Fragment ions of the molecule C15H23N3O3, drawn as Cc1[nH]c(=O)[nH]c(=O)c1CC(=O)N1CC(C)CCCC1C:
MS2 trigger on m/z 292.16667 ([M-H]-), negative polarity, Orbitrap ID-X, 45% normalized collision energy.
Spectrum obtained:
41.99807 / 1.00; 94.02949 / 0.02; 120.03256 / 0.03; 122.02425 / 0.05; 138.04298 / 0.05; 165.02988 / 0.19; 292.16659 / 0.05
